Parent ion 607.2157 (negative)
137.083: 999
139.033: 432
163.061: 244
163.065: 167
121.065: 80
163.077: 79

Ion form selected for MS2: [2M-H]-. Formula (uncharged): C13H16N6OS. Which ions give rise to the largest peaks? 139.033 C6H7N2S-; 137.083 C6H9N4-. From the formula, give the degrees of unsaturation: 9. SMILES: c1(C2CC2)n[nH]c(CNC(=O)Nc2nc3c(s2)CCC3)n1. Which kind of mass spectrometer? Bruker timsTOF Pro 2. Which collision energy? 60 eV. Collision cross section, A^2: 258.6.
